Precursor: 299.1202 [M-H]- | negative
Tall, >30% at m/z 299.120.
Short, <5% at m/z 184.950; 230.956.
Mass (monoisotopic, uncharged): 300.1274. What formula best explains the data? C17H17FN2O2. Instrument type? Orbitrap ID-X. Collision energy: NCE 20%.
